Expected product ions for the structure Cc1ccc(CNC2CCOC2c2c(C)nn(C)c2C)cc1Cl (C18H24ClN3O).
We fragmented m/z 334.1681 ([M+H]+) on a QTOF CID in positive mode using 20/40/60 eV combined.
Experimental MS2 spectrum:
strong, above 30% of base peak: 139.0318	334.1699
medium, 5-30%: 77.0399	103.0552	111.0927
weak, below 5%: 123.0925	139.0879	195.1375	196.1451	224.0851
CCS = 170.4
